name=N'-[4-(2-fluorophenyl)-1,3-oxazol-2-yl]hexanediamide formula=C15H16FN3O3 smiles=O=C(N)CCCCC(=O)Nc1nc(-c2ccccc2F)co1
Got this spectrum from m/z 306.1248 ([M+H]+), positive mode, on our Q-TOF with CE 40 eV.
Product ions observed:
30-100% at m/z 179.0622 [C9H8FN2O+].
5-30% at m/z 100.0761 [C5H10NO+], 109.0454 [C7H6F+], 111.0446 [C6H7O2+], 136.0563 [C8H7FN+].
0-5% at m/z 82.0652 [C5H8N+], 116.0500 [C8H6N+], 205.0418 [C10H6FN2O2+].
Ion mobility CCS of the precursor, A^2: 168.2
